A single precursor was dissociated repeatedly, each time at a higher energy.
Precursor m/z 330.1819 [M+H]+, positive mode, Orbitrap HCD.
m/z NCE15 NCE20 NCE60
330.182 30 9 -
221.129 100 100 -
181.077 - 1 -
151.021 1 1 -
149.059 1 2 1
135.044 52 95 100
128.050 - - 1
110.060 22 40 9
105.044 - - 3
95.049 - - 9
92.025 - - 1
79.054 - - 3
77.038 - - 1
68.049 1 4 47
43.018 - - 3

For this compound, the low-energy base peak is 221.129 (C12H17N2O2+) and the high-energy base peak is 135.044 (C8H7O2+).
Question: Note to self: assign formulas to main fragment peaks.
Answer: 221.129 C12H17N2O2+; 135.044 C8H7O2+; 110.060 C6H8NO+; 68.049 C4H6N+
Question: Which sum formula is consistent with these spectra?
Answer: C18H23N3O3
Question: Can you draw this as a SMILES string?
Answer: COc1ccccc1C(=O)N1CCN(Cc2c(C)noc2C)CC1
